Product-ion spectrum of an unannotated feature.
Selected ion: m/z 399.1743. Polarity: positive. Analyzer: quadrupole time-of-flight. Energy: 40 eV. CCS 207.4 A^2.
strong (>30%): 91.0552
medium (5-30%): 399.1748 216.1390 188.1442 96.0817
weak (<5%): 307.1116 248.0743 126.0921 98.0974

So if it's [M+H]+, the molecule itself is 399.1743 - 1.0073 = 398.1670 Da.
Even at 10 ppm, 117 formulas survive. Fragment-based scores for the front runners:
C15H26N8OS2 -0.2 ppm, 100%
C11H23FN8O7 -0.9 ppm, 100%
C20H20F2N6O +0.9 ppm, 100%
C22H26N2O3S +1.5 ppm, 100%
C14H22N8O6 +2.0 ppm, 100%
C22H26N2O3S and C14H22N8O6 explain the fragments about equally well. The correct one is C22H26N2O3S (+1.5 ppm, RDBE 11).
Reading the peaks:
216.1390 C14H18NO+, loss of C8H9NO2S
188.1442 C13H18N+, loss of C9H9NO3S
96.0817 C6H10N+, loss of C16H17NO3S
91.0552 C7H7+, loss of C15H20N2O3S; benzyl/tropylium
Here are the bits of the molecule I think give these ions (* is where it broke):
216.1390 *C(=O)C1(C)CCN(Cc2ccccc2)CC1
188.1442 *C1(C)CCN(Cc2ccccc2)CC1
96.0817 *N1CCC(*)(C)CC1
91.0552 *Cc1ccccc1
Formula C22H26N2O3S - structure CC1(C(=O)Nc2ccc3c(c2)S(=O)(=O)CC3)CCN(Cc2ccccc2)CC1.
